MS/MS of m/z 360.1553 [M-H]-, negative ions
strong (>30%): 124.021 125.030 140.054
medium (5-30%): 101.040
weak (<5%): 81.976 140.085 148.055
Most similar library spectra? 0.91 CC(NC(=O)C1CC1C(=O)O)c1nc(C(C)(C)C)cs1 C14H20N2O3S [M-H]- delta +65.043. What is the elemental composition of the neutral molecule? C19H24FN3OS. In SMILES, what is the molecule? C(C)(NC(=O)N1CCc2cc(F)ccc2C1)c1nc(C(C)(C)C)cs1. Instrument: Bruker timsTOF Pro 2. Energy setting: 60 eV. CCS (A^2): 196.4.
